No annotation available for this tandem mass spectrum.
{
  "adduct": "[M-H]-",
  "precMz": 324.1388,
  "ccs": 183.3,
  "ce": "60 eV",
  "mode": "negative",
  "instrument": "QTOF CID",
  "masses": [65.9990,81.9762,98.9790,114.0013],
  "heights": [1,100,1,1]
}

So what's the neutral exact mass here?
325.1460
Molecular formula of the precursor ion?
C15H22N3O3S-
Annotated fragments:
81.9762 C3NS-
Peak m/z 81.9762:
C3NS-
Interpret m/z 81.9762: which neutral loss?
C12H22N2O3
So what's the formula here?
C15H23N3O3S
Q: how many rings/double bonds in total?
6
Which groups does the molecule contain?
amide; methoxy; tertiary amine; morpholine
Canonical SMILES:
COc1cc(C(=O)NC2CC(N3CCOCC3)C2(C)C)sn1
